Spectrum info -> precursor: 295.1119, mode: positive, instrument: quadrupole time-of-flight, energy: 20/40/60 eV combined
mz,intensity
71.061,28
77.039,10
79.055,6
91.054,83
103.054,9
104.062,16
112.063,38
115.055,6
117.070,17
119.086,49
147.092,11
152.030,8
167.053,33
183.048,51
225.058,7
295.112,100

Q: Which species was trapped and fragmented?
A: [M+H]+
Q: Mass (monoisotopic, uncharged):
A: 294.1038
Q: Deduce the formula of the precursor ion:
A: C14H19N2O3S+
Q: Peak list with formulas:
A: 183.048 C9H11O2S+; 167.053 C9H11OS+; 119.086 C9H11+; 117.070 C9H9+; 112.063 C5H8N2O+; 104.062 C8H8+; 91.054 C7H7+; 71.061 C3H7N2+
Q: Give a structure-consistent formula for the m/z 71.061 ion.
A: C3H7N2+
Q: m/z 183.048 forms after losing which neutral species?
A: C5H8N2O
Q: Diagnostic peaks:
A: 91.054 = benzyl/tropylium, 77.039 = phenyl
Q: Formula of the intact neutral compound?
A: C14H18N2O3S
Q: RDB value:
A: 7
Q: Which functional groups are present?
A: benzene ring
Q: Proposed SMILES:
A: c1cc(S(=O)(=O)Cc2nc(CC)no2)ccc1C(C)C
Q: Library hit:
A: 3-ethyl-5-{[4-(propan-2-yl)benzenesulfonyl]methyl}-1,2,4-oxadiazole
